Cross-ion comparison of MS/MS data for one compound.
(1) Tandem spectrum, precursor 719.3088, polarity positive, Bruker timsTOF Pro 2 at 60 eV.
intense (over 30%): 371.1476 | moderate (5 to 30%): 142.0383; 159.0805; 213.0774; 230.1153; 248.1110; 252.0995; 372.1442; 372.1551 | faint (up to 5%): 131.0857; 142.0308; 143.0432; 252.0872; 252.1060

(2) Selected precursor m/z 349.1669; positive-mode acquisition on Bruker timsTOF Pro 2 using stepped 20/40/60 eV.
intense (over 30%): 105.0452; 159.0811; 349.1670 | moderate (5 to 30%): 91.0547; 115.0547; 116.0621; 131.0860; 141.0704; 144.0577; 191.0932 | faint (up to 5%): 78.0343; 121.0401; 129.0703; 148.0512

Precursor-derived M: 348.1598 from 719.3088 as [2M+Na]+, 348.1596 from 349.1669 as [M+H]+.
Formula	C20H20N4O2
Fragments	from the [2M+Na]+ precursor, 371.1476 C20H20N4NaO2+, 213.0774 C11H9N4O+, 159.0805 C11H11O+, 142.0383 C6H5N3Na+, 131.0857 C10H11+
Smiles	Cc1cccc(C2CC2C(=O)N(C)Cc2nc(-c3cccnc3)no2)c1
